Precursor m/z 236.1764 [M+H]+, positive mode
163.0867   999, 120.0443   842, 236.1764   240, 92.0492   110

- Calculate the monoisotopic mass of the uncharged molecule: 235.1685
- MolecularFormula: C13H21N3O
- Product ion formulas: 163.0867 C9H11N2O+, 120.0443 C7H6NO+, 92.0492 C6H6N+
- What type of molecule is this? Benzenoids > Benzene and substituted derivatives > Benzoic acids and derivatives
- Which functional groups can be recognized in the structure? amide, tertiary amine, aniline nitrogen, benzene ring
- Proposed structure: CCN(CC)CCNC(=O)c1ccc(N)cc1
- Common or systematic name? Procainamide
- Instrument: Orbitrap ID-X
- CE: merged NCE 20/30/60
